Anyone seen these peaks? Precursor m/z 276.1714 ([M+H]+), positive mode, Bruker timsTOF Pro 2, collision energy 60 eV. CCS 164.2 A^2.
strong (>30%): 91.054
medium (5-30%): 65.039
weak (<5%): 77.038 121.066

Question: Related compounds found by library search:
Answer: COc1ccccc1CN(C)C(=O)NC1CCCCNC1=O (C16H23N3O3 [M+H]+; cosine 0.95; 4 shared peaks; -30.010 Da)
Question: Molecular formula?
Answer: C15H21N3O2
Question: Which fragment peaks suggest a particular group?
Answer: 91.054 = benzyl/tropylium; 77.038 = phenyl
Question: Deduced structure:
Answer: COc1ccccc1CN(C)Cc1nc(C(C)C)no1
